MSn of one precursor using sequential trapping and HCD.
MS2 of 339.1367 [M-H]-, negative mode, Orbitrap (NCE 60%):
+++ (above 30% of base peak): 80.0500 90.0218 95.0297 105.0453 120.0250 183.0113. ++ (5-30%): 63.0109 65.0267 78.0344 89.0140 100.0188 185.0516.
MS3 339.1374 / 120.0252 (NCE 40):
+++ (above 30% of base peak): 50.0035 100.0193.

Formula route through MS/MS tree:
C17H16FN6O-, minus C10H13N5O gives C7H3FN-
- Suggest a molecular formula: C17H17FN6O
- SMILES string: c1cc(F)ccc1C(C(=O)NC1CC1)n1cc(-c2cnn(C)c2)nn1
